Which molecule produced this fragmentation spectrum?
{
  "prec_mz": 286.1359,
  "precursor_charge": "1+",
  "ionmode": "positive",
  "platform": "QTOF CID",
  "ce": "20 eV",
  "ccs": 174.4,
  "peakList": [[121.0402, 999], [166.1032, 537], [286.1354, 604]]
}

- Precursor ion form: [M+H]+
- Formula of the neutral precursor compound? C16H16FN3O
- Functional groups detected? urea; benzene ring; pyridine; pyrrolidine; aryl fluoride
- Propose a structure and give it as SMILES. O=C(Nc1cccnc1)N1CCC(c2cccc(F)c2)C1
